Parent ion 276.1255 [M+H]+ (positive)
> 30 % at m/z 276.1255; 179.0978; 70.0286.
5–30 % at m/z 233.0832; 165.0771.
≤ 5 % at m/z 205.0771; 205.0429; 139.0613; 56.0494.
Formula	C13H14FN5O
Smiles	O=C(c1cn[nH]n1)N1CCN(c2ccc(F)cc2)CC1
Instrument	Orbitrap ID-X
Collision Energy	NCE 15%
